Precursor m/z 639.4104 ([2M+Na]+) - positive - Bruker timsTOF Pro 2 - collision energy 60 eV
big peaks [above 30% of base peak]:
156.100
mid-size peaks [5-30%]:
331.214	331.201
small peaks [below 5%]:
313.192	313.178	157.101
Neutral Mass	308.2100
Formula	C17H28N2O3
Precursor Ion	C34H56N4NaO6+
Fragments	156.100 C6H15NNaO2+
Smiles	Cc1cc(C)c(CNC(=O)N(CC(C)O)C(C)CO)c(C)c1
